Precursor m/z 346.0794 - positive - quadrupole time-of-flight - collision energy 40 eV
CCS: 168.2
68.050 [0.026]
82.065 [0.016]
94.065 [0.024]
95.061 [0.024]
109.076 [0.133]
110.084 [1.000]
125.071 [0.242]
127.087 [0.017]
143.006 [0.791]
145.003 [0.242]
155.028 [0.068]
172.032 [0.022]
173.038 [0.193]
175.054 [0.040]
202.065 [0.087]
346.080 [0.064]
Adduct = [M+H]+
Candidate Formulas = C8H12F4N7O2P (-1.4 ppm), C14H17ClFN3O2S (+2.1 ppm), C12H22ClFNO3PS (-2.7 ppm), C12H13F6N3S (-3.8 ppm); 93 CHNOPSFCl formulas within 10 ppm
Formula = C14H17ClFN3O2S
Smiles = Clc1cc(F)ccc1CN(C)S(=O)(=O)c1c(C)nn(C)c1C
